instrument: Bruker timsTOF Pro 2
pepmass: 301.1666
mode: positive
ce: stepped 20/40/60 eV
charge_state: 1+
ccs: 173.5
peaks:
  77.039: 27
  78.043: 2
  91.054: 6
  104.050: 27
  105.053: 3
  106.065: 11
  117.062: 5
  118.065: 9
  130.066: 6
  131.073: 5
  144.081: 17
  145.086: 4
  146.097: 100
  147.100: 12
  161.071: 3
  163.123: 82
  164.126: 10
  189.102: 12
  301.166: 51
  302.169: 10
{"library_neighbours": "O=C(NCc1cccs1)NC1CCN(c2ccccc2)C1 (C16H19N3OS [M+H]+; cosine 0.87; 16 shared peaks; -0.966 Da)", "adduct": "[M+H]+", "neutral_mass": "300.1586", "formula": "C16H20N4O2", "diagnostic_ions": "77.039 = phenyl", "smiles": "Cc1noc(C)c1NC(=O)NC1CCN(c2ccccc2)C1"}
